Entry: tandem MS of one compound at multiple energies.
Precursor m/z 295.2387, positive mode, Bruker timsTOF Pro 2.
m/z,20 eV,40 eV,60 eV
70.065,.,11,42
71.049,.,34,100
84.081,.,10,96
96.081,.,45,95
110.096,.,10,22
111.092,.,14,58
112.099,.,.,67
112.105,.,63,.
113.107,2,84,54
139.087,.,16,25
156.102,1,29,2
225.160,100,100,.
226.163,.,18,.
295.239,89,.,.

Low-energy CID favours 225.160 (C12H21N2O2+), whereas high-energy CID favours 71.049 (C4H7O+).
1. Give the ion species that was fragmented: [M+H]+
2. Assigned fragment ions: 225.160 C12H21N2O2+; 156.102 C8H14NO2+; 139.087 C7H11N2O+; 113.107 C6H13N2+; 112.099 C6H12N2+; 111.092 C6H11N2+; 110.096 C7H12N+; 96.081 C6H10N+
3. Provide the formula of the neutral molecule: C17H30N2O2
4. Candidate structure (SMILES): CC(C)C1CC(N2CCCC2)CN1C(=O)CC1CCCO1
